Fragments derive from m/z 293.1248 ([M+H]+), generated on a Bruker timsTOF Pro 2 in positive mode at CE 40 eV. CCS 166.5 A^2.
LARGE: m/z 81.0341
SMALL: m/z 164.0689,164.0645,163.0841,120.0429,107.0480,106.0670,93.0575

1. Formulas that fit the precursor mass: C13H16N4O4 (+1.3 ppm), C13H24O3S2 (+2.9 ppm), C15H23Cl2F (+4.9 ppm), C14H17FN4S (+5.9 ppm); 25 CHNOPSFCl formulas within 10 ppm
2. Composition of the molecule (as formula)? C13H16N4O4
3. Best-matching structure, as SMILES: CN(Cc1ccoc1)C(=O)c1cn(C2COCC2O)nn1
